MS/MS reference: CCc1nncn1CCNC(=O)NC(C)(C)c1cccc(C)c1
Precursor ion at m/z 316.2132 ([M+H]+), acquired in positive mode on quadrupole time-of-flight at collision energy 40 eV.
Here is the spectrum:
87.0561 100 C3H7N2O+
133.1019 21 C10H13+
105.0704 16
Ion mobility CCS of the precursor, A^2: 173.4
